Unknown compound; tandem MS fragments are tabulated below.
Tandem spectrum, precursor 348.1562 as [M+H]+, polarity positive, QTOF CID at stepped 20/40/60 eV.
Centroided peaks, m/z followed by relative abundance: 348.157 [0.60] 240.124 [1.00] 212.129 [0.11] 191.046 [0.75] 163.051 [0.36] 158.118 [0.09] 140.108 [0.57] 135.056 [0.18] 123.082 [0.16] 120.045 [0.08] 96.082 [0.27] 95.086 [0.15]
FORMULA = C17H21N3O5
SMILES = O=C(O)CCC1CCCN(C(=O)CCc2nc(-c3ccoc3)no2)C1
